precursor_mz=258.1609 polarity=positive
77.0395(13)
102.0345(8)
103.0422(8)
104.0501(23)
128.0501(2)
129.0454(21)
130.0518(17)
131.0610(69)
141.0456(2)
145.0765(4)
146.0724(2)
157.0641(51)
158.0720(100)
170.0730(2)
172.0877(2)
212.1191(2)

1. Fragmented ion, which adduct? [M+H]+
2. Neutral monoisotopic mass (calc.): 257.1528
3. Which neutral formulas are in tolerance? C15H19N3O (+3.2 ppm), C13H24NO2P (-3.3 ppm), C9H21F2N3O3 (-5.7 ppm), C10H19F4N3 (+8.2 ppm); 9 CHNOPSFCl formulas within 10 ppm
4. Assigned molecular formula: C15H19N3O
5. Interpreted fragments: 158.0720 C9H8N3+; 131.0610 C8H7N2+; 130.0518 C8H6N2+; 129.0454 C8H5N2+; 77.0395 C6H5+
6. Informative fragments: 77.0395 = phenyl
7. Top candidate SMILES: C1CN(c2ncnc3ccccc23)CCC1(C)OC
8. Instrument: Bruker timsTOF Pro 2
9. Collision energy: 60 eV
10. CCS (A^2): 159.3
